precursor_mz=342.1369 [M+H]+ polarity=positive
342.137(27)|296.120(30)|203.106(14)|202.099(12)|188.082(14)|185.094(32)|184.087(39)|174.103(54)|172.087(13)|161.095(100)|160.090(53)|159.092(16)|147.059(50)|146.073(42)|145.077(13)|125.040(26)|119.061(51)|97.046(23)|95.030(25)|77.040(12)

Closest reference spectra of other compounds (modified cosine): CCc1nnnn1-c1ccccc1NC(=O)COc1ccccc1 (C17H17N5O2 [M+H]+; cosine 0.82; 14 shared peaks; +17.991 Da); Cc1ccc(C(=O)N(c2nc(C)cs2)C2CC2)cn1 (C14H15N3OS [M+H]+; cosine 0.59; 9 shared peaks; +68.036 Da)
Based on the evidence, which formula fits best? C17H16FN5O2
Exercise: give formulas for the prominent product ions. 125.040 C7H6FO+, 97.046 C6H6F+, 95.030 C6H4F+
Mass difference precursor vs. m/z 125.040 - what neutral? C10H11N5O
Substructures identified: amide; benzene ring; aryl fluoride
Proposed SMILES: CCc1nnnn1-c1ccccc1NC(=O)COc1ccccc1F
Instrument: Bruker timsTOF Pro 2
Collision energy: 20/40/60 eV combined
CCS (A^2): 179.1
